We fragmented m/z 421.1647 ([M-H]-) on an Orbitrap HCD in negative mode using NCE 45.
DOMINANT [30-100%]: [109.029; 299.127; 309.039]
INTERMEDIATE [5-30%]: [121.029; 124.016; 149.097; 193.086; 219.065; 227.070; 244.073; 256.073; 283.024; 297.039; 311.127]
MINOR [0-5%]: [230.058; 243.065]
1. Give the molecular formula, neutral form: C25H26O6
2. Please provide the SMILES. CC(C)=CCc1c(-c2ccc(O)cc2O)oc2c(CC=C(C)C)c(O)cc(O)c2c1=O
3. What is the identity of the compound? Mulberrin
